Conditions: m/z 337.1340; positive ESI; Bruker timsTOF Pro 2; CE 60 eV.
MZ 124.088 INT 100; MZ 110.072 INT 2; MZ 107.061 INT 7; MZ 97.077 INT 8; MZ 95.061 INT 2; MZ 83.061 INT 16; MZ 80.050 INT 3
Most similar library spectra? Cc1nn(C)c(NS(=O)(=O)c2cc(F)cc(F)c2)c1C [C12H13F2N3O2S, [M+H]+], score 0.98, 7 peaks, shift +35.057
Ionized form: [M+H]+
Give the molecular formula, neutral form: C15H20N4O3S
Functional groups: amide; sulfonamide; benzene ring; pyrazole
Deduced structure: N(C(=O)CC)c1ccc(S(=O)(=O)Nc2c(C)c(C)nn2C)cc1
